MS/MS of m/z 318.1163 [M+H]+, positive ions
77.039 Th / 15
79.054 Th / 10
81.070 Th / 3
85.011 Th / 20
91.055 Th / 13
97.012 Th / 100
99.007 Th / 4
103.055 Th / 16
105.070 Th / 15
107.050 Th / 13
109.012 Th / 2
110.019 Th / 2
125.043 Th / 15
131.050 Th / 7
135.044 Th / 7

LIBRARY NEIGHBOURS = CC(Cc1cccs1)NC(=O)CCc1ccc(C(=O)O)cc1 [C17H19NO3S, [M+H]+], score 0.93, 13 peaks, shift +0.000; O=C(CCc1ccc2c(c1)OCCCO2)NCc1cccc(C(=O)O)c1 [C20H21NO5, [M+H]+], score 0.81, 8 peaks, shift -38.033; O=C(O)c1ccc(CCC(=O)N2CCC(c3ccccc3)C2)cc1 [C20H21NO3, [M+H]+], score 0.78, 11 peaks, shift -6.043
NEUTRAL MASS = 317.1086
FORMULA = C17H19NO3S
FRAGMENTS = 125.043 C7H9S+, 107.050 C7H7O+, 105.070 C8H9+, 103.055 C8H7+, 97.012 C5H5S+, 91.055 C7H7+, 85.011 C4H5S+, 77.039 C6H5+
DIAGNOSTIC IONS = 91.055 = benzyl/tropylium; 77.039 = phenyl
SMILES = CC(CNC(=O)CCc1ccc(C(=O)O)cc1)c1cccs1
INSTRUMENT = Bruker timsTOF Pro 2
COLLISION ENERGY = 60 eV
CCS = 175.5
